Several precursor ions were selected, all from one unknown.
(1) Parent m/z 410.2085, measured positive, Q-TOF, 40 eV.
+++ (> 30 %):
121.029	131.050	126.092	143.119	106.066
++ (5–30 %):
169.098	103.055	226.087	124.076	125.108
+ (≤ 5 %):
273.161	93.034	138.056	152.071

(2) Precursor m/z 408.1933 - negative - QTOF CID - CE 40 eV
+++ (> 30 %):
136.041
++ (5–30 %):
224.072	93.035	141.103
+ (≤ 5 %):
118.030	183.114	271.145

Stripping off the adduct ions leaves 409.2012 from 410.2085 as [M+H]+; 409.2006 from 408.1933 as [M-H]-.
Formula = C23H27N3O4
Fragments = from the [M-H]- precursor, 224.072 C14H10NO2-, 141.103 C7H13N2O-, 136.041 C7H6NO2-, 118.030 C7H4NO-, 93.035 C6H5O-
Smiles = NC(=O)CC1CCCN(C(=O)CC(NC(=O)c2ccc(O)cc2)c2ccccc2)C1
